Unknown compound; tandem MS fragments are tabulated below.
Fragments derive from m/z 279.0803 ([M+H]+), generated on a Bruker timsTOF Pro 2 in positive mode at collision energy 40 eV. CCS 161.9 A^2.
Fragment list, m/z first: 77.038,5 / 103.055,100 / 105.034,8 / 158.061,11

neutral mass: 278.0725
precursor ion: C13H15N2O3S+
fragments: 158.061 C10H8NO+; 77.038 C6H5+
diagnostic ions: 77.038 = phenyl
formula: C13H14N2O3S
rdbe: 8
groups: sulfonamide, benzene ring
smiles: O=S1(=O)CCCN1Cc1ncc(-c2ccccc2)o1
name: 2-[(5-phenyl-1,3-oxazol-2-yl)methyl]-1lambda6,2-thiazolidine-1,1-dione
